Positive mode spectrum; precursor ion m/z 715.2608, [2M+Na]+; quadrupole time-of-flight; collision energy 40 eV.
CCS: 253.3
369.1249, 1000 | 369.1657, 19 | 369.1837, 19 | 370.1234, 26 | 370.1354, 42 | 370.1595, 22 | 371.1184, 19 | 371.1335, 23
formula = C18H22N2O3S
